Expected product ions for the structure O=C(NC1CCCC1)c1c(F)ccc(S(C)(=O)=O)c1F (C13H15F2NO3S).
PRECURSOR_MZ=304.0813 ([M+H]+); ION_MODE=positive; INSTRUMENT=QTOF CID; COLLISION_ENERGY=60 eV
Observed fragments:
# over 30%
112.013 [C6H2F2+], 140.008 [C7H2F2O+]
# 5 to 30%
139.024, 157.034, 218.992 [C8H5F2O3S+]
# up to 5%
128.008, 156.003
